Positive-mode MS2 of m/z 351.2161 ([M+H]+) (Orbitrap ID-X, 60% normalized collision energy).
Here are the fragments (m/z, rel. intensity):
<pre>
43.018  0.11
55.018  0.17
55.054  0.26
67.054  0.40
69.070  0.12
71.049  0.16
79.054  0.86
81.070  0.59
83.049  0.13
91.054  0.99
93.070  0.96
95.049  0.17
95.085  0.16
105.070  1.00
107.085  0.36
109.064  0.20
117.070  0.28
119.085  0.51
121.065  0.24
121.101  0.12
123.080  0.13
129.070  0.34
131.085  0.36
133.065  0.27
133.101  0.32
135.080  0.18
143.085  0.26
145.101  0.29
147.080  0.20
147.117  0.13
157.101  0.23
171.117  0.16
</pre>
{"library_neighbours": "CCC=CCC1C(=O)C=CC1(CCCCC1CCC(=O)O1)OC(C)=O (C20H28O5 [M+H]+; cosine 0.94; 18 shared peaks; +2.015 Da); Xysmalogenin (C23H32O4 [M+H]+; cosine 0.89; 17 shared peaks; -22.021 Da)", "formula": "C20H30O5", "fragments": "119.085 C9H11+, 107.085 C8H11+, 105.070 C8H9+, 93.070 C7H9+, 91.054 C7H7+, 81.070 C6H9+, 79.054 C6H7+, 67.054 C5H7+", "rdbe": "6", "class": "Fatty acids and conjugates", "smiles": "CCC=CCC1=C(CCCCC(CCC(=O)O)OC(C)=O)CCC1=O"}
